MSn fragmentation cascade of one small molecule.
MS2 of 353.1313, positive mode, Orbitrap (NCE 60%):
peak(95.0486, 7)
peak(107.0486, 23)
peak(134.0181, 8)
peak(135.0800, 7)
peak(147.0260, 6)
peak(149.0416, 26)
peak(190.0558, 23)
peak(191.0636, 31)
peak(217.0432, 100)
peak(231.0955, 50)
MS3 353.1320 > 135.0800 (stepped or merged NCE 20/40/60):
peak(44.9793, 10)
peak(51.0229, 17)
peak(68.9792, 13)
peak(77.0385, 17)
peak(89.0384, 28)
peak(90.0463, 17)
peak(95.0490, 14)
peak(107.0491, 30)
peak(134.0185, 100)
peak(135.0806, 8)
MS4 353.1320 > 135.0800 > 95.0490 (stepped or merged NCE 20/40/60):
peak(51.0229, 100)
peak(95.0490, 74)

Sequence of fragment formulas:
C20H21N2O2S+ -(C11H10N2OS)-> C9H11O+ -(C3H4)-> C6H7O+
- Which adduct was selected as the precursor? [M+H]+
- Neutral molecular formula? C20H20N2O2S
- SMILES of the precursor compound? CCC(Oc1ccccc1)C(=O)Nc1nc(-c2ccccc2)c(C)s1
